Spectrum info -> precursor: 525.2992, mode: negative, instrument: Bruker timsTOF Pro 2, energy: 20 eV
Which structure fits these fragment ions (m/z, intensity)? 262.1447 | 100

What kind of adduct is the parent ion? [2M-H]-. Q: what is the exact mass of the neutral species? 263.1521. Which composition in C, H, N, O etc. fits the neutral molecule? C15H21NO3. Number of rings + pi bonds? 6.
